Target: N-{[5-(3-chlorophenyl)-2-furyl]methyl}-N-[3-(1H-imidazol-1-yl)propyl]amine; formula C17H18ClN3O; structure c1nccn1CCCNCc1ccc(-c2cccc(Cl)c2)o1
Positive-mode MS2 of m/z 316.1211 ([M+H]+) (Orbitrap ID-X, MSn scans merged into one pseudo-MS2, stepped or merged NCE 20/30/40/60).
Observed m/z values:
{"mz": [51.0229,77.0385,78.0463,79.0178,95.0491,102.0463,126.0463,127.0542,128.0619,129.0101,138.9945,139.0057,145.0647,155.0603,163.0308,191.0258,248.0838,316.1215],
 "y": [5,6,7,4,3,12,2,6,51,8,10,8,11,8,3,100,5,14]}
